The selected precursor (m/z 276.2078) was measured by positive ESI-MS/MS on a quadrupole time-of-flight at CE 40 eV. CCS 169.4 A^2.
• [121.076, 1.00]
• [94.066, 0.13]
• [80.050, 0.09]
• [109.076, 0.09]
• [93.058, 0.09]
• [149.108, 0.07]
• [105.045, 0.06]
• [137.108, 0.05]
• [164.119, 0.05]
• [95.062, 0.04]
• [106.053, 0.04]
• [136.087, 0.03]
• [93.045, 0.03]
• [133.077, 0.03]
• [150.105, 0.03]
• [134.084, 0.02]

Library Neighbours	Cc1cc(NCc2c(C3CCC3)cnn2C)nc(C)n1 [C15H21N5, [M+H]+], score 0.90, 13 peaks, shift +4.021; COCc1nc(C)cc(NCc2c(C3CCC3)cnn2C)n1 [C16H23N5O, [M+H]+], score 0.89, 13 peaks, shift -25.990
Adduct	[M+H]+
Candidate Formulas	C13H26FN3O2 (-1.4 ppm), C16H25N3O (+2.8 ppm), C14H30NO2P (-3.2 ppm), C9H22FN9 (+8.4 ppm); 6 CHNOPSFCl formulas within 10 ppm
Formula	C16H25N3O
Fragments	149.108 C9H13N2+, 137.108 C8H13N2+, 121.076 C7H9N2+, 109.076 C6H9N2+, 105.045 C6H5N2+, 94.066 C6H8N+, 93.058 C6H7N+, 80.050 C5H6N+
Groups	amide, pyrazole
Smiles	C=C(C)CC(C)C(=O)NCc1c(C2CCC2)cnn1C
